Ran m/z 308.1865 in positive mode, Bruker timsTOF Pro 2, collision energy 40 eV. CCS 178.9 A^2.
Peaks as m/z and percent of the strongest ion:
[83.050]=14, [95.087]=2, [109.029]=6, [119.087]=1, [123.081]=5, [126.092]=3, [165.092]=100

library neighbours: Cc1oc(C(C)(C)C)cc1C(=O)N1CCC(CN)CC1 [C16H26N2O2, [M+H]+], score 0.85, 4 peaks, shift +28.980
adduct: [M+H]+
formula: C17H25NO4
smiles: Cc1oc(C(C)(C)C)cc1C(=O)N1CCOC2(CCOC2)C1
